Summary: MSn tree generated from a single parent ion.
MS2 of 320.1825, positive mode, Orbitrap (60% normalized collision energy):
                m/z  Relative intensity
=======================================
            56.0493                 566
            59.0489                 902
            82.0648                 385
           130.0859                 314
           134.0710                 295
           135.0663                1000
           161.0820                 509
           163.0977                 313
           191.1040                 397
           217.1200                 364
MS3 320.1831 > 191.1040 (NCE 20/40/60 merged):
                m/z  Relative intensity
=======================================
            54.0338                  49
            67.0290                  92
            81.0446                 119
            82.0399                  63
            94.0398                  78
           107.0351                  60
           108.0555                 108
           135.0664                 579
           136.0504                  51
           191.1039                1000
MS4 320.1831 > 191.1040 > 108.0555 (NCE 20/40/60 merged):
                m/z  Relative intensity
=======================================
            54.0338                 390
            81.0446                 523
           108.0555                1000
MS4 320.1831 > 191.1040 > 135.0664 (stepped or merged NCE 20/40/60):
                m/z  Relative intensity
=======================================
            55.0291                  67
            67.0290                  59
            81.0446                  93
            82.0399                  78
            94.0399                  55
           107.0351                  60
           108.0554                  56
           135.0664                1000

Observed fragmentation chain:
C14H22N7O2+ -(C6H11NO2)-> C8H11N6+ -(C2H4N2)-> C6H7N4+
ADDUCT: [M+H]+
FORMULA: C14H21N7O2
SMILES: CCOCC(=O)N1CCN(c2ncnc3c2nnn3CC)CC1
